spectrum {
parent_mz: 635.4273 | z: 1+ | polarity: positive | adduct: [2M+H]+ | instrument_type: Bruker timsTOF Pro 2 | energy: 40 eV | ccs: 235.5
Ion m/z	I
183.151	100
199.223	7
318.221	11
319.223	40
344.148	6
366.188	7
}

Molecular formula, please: C18H27N3O2. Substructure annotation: amide; lactam; piperidine. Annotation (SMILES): CC(C)c1[nH]ccc1C(=O)N1CCCC(N2CCCCC2=O)C1.
